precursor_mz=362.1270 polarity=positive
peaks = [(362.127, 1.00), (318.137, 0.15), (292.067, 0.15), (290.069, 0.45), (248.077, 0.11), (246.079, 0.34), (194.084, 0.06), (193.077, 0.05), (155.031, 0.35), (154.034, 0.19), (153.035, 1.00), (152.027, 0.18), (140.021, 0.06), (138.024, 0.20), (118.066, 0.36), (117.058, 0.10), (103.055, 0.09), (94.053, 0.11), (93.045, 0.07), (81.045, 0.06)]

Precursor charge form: [M+H]+
Enter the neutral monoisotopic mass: 361.1193
Which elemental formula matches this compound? C18H20ClN3O3
Peak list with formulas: 290.069 C14H13ClN3O2+, 246.079 C13H13ClN3+, 152.027 C8H7ClN+, 138.024 C8H7Cl+, 118.066 C8H8N+
Count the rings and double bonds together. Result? 10
Propose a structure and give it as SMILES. O=C(O)c1cnc(CN2CC(c3cccc(Cl)c3)OCC2(C)C)cn1
Which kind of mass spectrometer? Bruker timsTOF Pro 2
Which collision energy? stepped 20/40/60 eV
Collision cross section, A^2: 191.7
